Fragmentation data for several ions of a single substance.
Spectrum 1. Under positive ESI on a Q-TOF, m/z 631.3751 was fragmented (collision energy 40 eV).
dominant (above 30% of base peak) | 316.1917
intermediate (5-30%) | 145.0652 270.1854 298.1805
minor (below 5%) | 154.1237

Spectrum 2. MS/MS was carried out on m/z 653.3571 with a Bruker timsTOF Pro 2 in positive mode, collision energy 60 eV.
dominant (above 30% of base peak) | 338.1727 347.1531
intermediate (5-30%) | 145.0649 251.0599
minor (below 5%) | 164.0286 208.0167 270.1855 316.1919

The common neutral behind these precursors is 315.1839 from 631.3751 as [2M+H]+, 315.1839 from 653.3571 as [2M+Na]+.
- From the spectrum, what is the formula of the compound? C19H25NO3
- Formula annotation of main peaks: from the [2M+H]+ precursor, 316.1917 C19H26NO3+, 298.1805 C19H24NO2+, 270.1854 C18H24NO+, 154.1237 C9H16NO+, 145.0652 C10H9O+
- Give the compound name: 2-[1-(3-cyclopropylbenzoyl)piperidin-3-yl]-2-methylpropanoic acid
- Elucidated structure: CC(C)(C(=O)O)C1CCCN(C(=O)c2cccc(C3CC3)c2)C1
